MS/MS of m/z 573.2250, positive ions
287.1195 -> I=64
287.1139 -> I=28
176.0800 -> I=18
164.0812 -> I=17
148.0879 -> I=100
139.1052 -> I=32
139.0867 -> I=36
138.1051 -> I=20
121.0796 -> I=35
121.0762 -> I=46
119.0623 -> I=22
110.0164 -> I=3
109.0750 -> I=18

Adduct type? [2M+H]+
Formula: C11H18N4O3S
Which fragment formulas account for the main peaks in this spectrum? 148.0879 C8H10N3+; 121.0762 C7H9N2+; 109.0750 C6H9N2+
Functional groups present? amide; sulfonamide; pyrrolidine; pyrazole
Enter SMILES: CCS(=O)(=O)NCC(=O)N1CCCC1c1ccn[nH]1
MS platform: Bruker timsTOF Pro 2
Which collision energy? 60 eV
CCS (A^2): 216.4
